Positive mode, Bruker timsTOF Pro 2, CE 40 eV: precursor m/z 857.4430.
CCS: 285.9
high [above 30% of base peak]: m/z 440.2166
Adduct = [2M+Na]+
Neutral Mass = 417.2264
Formula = C22H31N3O5
